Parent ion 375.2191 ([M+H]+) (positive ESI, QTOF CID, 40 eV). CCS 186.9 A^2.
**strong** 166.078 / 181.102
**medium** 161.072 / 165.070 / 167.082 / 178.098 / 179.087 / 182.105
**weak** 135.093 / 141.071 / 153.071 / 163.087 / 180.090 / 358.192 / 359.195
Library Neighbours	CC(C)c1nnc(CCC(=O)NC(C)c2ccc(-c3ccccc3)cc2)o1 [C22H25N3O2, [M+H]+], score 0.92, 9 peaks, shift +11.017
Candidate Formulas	C23H26N4O (+3.1 ppm), C15H27F5N4O (+3.5 ppm), C10H28F2N10OS (-4.8 ppm), C13H32F2N6S2 (+5.4 ppm), C10H31N8O5P (-9.8 ppm); 50 CHNOPSFCl formulas within 10 ppm
Formula	C23H26N4O
Precursor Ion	C23H27N4O+
Fragments	181.102 C14H13+; 179.087 C14H11+; 166.078 C13H10+
Groups	amide; secondary amine; benzene ring; pyrazole
Smiles	Cc1ccccc1-c1ccccc1CNCC1CCn2ncc(C(N)=O)c2C1
